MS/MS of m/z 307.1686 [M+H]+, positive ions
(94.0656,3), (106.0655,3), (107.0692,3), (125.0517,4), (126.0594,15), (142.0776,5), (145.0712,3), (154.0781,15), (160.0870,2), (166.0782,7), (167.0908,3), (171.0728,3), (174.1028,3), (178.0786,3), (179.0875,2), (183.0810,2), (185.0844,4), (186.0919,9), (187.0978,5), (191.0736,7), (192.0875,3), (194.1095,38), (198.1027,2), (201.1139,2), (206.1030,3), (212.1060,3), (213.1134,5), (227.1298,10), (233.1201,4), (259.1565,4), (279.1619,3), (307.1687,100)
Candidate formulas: C14H19FN6O (+2.9 ppm), C15H27ClO4 (+5.0 ppm), C16H25F3S (-5.2 ppm), C14H27O5P (+5.6 ppm), C17H18N6 (+6.6 ppm); 25 CHNOPSFCl formulas within 10 ppm. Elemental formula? C14H19FN6O. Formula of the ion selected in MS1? C14H20FN6O+. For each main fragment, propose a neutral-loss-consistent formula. 194.1095 C10H13FN3+; 154.0781 C7H9FN3+; 126.0594 C6H7FN2+. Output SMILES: N1(c2nc(C)nc(C)c2F)CC(OC)C(c2cn(C)nn2)C1. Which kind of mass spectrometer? Bruker timsTOF Pro 2. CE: 20/40/60 eV combined. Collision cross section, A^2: 172.1.
